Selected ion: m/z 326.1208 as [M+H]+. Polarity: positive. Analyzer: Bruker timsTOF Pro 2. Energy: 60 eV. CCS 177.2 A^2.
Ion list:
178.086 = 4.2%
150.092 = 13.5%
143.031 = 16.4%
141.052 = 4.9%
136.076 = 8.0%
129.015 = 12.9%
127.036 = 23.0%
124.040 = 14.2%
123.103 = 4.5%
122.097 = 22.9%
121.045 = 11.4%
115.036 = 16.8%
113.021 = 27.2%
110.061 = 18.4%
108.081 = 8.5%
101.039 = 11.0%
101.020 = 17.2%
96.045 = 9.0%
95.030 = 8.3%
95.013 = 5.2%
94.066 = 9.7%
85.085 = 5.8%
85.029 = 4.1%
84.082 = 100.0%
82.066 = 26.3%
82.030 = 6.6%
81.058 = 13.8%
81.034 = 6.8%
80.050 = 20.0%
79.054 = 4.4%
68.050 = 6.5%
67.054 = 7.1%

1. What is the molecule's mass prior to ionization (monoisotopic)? 325.1126
2. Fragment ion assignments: 113.021 C6H3F2+; 84.082 C5H10N+; 82.066 C5H8N+
3. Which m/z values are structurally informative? 84.082 = tetrahydropyridinium (piperidine type)
4. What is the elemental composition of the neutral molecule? C16H17F2NO4
5. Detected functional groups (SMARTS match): carboxylic acid; amide; benzene ring; piperidine; aryl fluoride
6. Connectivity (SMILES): O=C(O)C1CC1C(=O)N1CCC(Oc2ccc(F)cc2F)CC1
